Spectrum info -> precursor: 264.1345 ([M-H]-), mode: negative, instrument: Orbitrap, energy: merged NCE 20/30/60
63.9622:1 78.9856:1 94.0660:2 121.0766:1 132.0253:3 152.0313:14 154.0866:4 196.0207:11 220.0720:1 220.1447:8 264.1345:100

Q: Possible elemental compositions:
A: C8H20ClN7O (0.0 ppm), C11H21F2N3S (-2.4 ppm), C13H19N3O3 (-3.3 ppm); 5 CHNOPSFCl formulas within 5 ppm
Q: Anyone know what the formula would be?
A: C13H19N3O3
Q: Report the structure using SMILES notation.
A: Cn1cc(C2C(C(=O)O)CC(=O)N2C(C)(C)C)cn1
